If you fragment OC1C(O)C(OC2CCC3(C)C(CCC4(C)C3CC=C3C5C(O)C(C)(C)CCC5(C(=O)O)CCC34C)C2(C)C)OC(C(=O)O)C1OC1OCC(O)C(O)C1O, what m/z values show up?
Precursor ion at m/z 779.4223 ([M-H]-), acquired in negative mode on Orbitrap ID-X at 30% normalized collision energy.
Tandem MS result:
	59.013; 66 <C2H3O2->
	71.014; 55 <C3H3O2->
	85.029; 21 <C4H5O2->
	89.024; 100 <C3H5O3->
	101.024; 9 <C4H5O3->
	112.016; 9 <C5H4O3->
	113.024; 41 <C5H5O3->
	129.019; 10 <C5H5O4->
	131.035; 14 <C5H7O4->
	149.045; 21 <C5H9O5->
	157.014; 20 <C6H5O5->
	585.379; 31 <C35H53O7->
	629.370; 21 <C36H53O9->
